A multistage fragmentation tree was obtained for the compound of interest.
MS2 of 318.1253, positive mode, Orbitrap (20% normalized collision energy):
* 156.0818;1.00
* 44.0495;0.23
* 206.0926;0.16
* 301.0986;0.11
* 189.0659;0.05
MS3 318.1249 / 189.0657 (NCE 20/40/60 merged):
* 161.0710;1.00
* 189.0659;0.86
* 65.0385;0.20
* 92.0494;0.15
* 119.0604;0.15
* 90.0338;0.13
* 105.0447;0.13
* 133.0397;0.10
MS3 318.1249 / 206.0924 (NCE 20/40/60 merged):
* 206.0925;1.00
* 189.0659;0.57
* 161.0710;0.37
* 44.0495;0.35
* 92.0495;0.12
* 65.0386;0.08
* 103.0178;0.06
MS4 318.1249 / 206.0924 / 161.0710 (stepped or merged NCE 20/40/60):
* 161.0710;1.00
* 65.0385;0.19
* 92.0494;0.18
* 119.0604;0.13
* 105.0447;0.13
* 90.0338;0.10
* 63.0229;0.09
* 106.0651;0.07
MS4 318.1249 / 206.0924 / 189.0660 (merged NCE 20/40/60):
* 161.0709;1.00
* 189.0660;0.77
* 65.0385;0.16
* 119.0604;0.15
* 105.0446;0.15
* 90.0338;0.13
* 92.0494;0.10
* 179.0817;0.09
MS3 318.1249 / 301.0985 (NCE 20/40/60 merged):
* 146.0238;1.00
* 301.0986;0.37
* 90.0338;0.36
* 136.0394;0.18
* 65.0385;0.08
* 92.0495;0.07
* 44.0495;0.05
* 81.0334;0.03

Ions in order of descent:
C16H17FN3O3+, minus C6H8FNO gives C10H9N2O2+
C16H17FN3O3+, minus C6H5FO gives C10H12N3O2+, minus CH3NO gives C9H9N2O+
C16H17FN3O3+, minus C6H5FO gives C10H12N3O2+, minus H3N gives C10H9N2O2+
C16H17FN3O3+, minus H3N gives C16H14FN2O3+
The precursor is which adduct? [M+H]+. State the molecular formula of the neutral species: C16H16FN3O3. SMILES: NC(=O)c1cccc(NC(=O)NCCOc2ccc(F)cc2)c1.
